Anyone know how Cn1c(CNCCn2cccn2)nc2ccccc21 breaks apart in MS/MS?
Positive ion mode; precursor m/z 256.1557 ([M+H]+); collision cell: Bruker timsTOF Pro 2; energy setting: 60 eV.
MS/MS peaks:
{145.0762, 1.000} C9H9N2+
{92.0497, 0.871}
{77.0387, 0.780} C6H5+
{103.0418, 0.728}
{133.0760, 0.406} C8H9N2+
{128.0498, 0.315} C9H6N+
{118.0650, 0.240}
{117.0572, 0.240}
{91.0544, 0.224}
{129.0446, 0.217} C8H5N2+
{65.0389, 0.216}
CCS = 155.4
